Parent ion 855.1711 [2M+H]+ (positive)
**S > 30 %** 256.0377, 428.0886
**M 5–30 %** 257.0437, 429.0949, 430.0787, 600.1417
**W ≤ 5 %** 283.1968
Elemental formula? C18H16F3N3O4S. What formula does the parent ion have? C36H33F6N6O8S2+. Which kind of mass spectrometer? Bruker timsTOF Pro 2. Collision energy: 20 eV. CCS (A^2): 254.0.
